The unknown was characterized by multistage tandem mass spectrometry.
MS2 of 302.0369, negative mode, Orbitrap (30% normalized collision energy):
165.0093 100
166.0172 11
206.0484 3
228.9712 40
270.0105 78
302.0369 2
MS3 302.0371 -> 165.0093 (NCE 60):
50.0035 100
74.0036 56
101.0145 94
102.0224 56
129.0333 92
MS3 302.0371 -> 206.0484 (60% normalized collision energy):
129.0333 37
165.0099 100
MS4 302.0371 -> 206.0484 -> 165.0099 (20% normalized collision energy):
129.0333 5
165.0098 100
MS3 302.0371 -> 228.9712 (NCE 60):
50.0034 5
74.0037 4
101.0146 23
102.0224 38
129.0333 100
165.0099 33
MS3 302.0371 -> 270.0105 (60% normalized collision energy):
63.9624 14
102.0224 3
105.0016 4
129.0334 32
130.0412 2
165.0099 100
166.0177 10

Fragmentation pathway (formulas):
C11H13ClN3O3S- -(CH4O)-> C10H9ClN3O2S-
Question: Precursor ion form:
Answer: [M-H]-
Question: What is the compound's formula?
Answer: C11H14ClN3O3S
Question: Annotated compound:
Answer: N-(5-chloro-1H-indazol-7-yl)-2-methoxypropane-1-sulfonamide
Question: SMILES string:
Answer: COC(C)CS(=O)(=O)Nc1cc(Cl)cc2cn[nH]c12
